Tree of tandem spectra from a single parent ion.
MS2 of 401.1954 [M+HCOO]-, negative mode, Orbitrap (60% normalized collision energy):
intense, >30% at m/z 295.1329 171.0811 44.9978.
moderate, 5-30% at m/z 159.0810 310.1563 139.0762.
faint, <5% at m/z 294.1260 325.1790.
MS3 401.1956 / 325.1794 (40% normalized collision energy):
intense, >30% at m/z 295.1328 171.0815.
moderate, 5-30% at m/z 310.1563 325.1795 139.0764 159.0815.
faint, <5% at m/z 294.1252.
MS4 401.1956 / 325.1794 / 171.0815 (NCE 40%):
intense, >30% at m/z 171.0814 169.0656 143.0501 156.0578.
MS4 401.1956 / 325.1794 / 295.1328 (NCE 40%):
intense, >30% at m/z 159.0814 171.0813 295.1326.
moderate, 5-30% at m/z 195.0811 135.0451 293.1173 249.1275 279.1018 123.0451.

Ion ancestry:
C23H29O6-, minus C2H4O3 gives C21H25O3-, minus C9H14O2 gives C12H11O-
C23H29O6-, minus C2H4O3 gives C21H25O3-, minus C2H6 gives C19H19O3-
What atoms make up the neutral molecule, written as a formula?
C22H28O4
Structure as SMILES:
CC1CC2C3CCC4=CC(=O)C=CC4(C)C3=CCC2(C)C1(O)C(=O)CO
Assigned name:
vamorolone
